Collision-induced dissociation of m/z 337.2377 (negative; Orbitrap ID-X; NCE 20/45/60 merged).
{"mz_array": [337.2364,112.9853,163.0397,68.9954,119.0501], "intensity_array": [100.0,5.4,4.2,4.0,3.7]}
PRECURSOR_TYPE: [M-H]-. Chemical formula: C20H34O4. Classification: Diterpenoids. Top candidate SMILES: CC(=CCO)CCC1C(C)(O)CCC2C(C)(C(=O)O)CCCC12C.
